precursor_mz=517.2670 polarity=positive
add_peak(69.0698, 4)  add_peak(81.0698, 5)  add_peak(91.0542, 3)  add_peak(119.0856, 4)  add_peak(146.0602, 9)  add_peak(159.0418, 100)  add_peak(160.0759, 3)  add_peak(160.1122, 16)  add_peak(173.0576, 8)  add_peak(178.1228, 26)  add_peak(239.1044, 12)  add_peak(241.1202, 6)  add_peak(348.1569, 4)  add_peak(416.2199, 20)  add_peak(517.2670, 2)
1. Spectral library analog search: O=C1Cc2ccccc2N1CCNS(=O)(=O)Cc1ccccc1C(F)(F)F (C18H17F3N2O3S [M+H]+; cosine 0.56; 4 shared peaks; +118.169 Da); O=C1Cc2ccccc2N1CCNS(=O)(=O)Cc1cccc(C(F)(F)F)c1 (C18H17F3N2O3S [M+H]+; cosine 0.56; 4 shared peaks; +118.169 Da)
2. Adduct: [M+H]+
3. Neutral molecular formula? C29H35F3N2O3
4. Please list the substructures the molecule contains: carboxylic acid; tertiary amine; benzene ring; trifluoromethyl
5. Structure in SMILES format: CCc1cc(C(C)=NOCc2ccc(C3CCCCC3)c(C(F)(F)F)c2)ccc1CN1CC(C(=O)O)C1
6. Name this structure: Siponimod
7. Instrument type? Orbitrap ID-X
8. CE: merged NCE 20/30/60
